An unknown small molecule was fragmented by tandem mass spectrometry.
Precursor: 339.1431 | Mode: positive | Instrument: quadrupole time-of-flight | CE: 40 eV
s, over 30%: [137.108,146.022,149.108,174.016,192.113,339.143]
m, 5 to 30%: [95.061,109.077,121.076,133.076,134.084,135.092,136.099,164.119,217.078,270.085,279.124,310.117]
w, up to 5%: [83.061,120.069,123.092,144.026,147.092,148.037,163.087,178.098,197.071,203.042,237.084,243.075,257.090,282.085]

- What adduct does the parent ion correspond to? [M+H]+
- Neutral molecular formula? C16H17F3N4O
- SMILES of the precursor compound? Cn1ccnc1C1CCCN(C(=O)c2ncccc2C(F)(F)F)C1
